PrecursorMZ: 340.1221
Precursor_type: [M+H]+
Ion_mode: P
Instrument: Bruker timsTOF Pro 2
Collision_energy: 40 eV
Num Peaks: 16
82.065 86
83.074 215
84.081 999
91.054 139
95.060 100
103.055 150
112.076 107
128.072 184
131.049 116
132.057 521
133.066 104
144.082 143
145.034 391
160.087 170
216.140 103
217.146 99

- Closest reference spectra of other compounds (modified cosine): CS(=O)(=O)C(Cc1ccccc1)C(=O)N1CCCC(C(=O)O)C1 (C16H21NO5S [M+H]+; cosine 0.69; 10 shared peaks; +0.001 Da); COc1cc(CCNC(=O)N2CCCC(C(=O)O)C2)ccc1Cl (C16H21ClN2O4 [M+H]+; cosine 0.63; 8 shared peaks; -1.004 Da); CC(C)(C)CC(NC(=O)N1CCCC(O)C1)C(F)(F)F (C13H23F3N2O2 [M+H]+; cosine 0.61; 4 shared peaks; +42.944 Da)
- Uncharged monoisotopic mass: 339.1140
- Neutral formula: C16H21NO5S
- Give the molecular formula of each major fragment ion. 132.057 C9H8O+, 84.081 C5H10N+, 83.074 C5H9N+
- What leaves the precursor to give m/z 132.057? C7H14NO4S
- Assigned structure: CC1(C(=O)O)CCN(C(=O)C(Cc2ccccc2)S(C)(=O)=O)C1
- Proposed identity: 1-(2-methanesulfonyl-3-phenylpropanoyl)-3-methylpyrrolidine-3-carboxylic acid
